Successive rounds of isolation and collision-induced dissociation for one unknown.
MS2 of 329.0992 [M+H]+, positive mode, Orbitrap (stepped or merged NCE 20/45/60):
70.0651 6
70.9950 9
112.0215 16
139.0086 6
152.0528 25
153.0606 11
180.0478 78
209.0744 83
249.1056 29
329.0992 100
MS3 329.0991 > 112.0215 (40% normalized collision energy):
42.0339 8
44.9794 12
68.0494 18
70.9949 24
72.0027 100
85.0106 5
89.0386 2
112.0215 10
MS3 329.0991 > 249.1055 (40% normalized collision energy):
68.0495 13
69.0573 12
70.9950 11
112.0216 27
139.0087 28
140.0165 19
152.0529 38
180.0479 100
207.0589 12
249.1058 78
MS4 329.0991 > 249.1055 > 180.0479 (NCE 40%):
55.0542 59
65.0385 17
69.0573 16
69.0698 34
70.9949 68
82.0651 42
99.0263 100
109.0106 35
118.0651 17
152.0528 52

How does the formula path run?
C14H21N2O3S2+ -(C9H15NO3S)-> C5H6NS+
C14H21N2O3S2+ -(CH4O2S)-> C13H17N2OS+ -(C4H7N)-> C9H10NOS+
1. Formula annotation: C14H20N2O3S2
2. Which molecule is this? 2-(cyclopropylmethyl)-5-(3-methanesulfonylpyrrolidine-1-carbonyl)-4-methyl-1,3-thiazole
3. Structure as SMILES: Cc1nc(CC2CC2)sc1C(=O)N1CCC(S(C)(=O)=O)C1
